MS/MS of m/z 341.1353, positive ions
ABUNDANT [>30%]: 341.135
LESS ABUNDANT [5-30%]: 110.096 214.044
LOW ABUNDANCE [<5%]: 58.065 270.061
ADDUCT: [M+H]+
FORMULA: C16H24N2O2S2
FRAGMENTS: 270.061 C12H16NO2S2+; 110.096 C7H12N+
RDBE: 6
GROUPS: tertiary amine; sulfonamide; thioether; benzene ring; pyrrolidine
SMILES: O=S(=O)(c1ccccc1)N1CCCSCC1CN1CCCC1
INSTRUMENT: Orbitrap ID-X
COLLISION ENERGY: 20% (normalized)
